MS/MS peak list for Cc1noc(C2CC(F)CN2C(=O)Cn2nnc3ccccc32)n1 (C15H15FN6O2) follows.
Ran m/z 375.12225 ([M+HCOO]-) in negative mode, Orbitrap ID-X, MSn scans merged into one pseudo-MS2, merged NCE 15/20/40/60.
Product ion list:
Mass, Relative, assignment
41.99813, 340, CNO-
44.99755, 999, 
66.03453, 164, C4H4N-
91.02975, 57, C5H3N2-
102.03444, 87, 
118.04059, 118, C6H4N3-
158.03519, 188, 
197.07109, 56, 
225.07696, 105, 
272.09393, 48, 
273.07788, 41, 
329.11531, 499, C15H14FN6O2-
